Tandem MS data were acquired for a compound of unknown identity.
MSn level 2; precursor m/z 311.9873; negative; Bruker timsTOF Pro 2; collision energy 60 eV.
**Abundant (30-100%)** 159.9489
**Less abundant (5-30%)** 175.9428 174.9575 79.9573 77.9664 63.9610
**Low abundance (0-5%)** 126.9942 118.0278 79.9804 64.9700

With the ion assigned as [M-H]-, the free molecule has mass 311.9873 + 1.0073 = 312.9946.
Searched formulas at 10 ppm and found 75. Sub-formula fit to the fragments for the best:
C10H13Cl2NO4S +1.1 ppm, 100%
C9H13ClNO5PS +1.7 ppm, 100%
C6H14ClFNO6PS -2.0 ppm, 98%
C7H14Cl2FNO5S -2.6 ppm, 98%
C8H9ClFN3O5S +3.3 ppm, 100%
Equal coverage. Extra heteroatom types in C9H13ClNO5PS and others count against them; C10H13Cl2NO4S stands (+1.1 ppm, RDBE 4).
Main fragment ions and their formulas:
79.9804 H2NO2S-, loss of C10H10Cl2O2
79.9573 O3S-, loss of C10H12Cl2NO
77.9664 NO2S-, loss of C10H12Cl2O2
64.9700 HO2S-, loss of C10H11Cl2NO2
63.9610 O2S-, loss of C10H12Cl2NO2
The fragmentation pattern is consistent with OC(C)CNS(=O)(=O)c1ccc(Cl)c(Cl)c1OC, formula C10H13Cl2NO4S.
